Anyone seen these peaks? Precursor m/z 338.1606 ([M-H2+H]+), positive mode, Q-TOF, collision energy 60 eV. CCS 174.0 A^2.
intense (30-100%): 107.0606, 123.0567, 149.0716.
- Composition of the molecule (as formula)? C18H21N5O2
- Compound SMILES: N1(c2ccccc2C#N)CCCN(C(=O)NCc2cc(C)on2)CC1
